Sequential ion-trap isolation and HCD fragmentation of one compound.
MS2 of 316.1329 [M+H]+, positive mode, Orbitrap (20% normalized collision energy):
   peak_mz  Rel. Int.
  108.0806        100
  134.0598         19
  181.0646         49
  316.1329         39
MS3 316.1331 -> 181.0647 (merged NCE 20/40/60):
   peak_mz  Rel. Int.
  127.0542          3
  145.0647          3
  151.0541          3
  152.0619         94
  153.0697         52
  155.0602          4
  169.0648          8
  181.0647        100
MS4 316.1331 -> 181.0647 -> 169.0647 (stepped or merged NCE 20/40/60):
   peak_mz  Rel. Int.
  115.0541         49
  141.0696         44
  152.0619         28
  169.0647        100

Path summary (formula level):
C21H18NO2+ -(C8H9NO)-> C13H9O+ -(C)-> C12H9O+
FORMULA	C21H17NO2
SMILES	CN(C(=O)Cc1coc2ccc3ccccc3c12)c1ccccc1
NAME	N-methyl-2-naphtho[2,1-b]furan-1-yl-N-phenylacetamide
